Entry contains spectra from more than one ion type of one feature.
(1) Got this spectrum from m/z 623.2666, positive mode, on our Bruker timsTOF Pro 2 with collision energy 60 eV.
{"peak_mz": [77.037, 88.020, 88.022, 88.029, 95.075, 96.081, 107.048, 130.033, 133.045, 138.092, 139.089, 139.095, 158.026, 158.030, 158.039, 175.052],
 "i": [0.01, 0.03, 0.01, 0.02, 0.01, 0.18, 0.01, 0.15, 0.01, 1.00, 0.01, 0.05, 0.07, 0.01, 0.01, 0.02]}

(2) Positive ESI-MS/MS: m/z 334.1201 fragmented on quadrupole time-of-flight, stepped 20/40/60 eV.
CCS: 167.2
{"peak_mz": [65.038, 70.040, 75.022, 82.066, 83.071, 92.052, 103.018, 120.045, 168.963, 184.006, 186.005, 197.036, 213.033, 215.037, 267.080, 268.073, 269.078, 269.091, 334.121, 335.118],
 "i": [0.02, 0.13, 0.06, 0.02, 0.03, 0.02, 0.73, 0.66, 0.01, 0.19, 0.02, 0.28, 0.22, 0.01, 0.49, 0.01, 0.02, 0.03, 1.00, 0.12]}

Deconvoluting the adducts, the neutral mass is 311.1297 from 623.2666 as [2M+H]+, 311.1309 from 334.1201 as [M+Na]+.
{"formula": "C14H21N3O3S", "fragments": "from the [M+Na]+ precursor, 267.080 C12H15N2O3S+, 120.045 C7H6NO+, 103.018 C7H3O+", "smiles": "CC(=O)N1CSCC1C(=O)NC(C)(C)c1c(C)noc1C"}
